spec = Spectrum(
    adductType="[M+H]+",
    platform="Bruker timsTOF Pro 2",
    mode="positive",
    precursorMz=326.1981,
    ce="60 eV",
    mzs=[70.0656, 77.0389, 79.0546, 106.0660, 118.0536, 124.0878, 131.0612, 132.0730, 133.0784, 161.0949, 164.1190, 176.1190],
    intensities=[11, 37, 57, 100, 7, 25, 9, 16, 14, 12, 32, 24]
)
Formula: C18H23N5O
Precursor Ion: C18H24N5O+
Fragments: 164.1190 C9H14N3+, 106.0660 C7H8N+, 77.0389 C6H5+
Groups: amide, pyrrolidine
Smiles: CN(C)c1ccc(C2CCCN2C(=O)c2cc[nH]c2C2CC2)nn1
